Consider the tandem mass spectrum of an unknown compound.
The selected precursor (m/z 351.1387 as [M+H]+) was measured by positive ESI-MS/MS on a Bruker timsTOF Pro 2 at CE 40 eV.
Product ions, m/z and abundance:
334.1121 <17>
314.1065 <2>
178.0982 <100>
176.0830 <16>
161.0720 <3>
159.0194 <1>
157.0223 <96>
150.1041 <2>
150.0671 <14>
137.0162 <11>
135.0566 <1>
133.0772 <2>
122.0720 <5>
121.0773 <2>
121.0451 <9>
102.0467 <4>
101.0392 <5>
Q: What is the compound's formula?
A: C17H20ClFN4O
Q: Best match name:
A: 2-{1-[1-(3-chloro-2-fluorophenyl)ethyl]piperidin-4-yl}-1H-imidazole-4-carboxamide
Q: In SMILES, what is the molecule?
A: CC(c1cccc(Cl)c1F)N1CCC(c2nc(C(N)=O)c[nH]2)CC1
